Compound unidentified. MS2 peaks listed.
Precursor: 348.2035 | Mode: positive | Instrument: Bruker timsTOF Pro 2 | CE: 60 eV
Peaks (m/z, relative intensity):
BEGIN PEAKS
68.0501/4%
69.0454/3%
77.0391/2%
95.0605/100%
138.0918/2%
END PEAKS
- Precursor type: [M+H]+
- Formula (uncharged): C17H25N5O3
- What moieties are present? amide, lactam, pyrazole
- Predicted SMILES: CC(C(=O)N(C)CC(=O)NC1CCC(=O)NC1C1CC1)n1cccn1
- Exam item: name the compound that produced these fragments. N-{[(2-cyclopropyl-6-oxopiperidin-3-yl)carbamoyl]methyl}-N-methyl-2-(1H-pyrazol-1-yl)propanamide
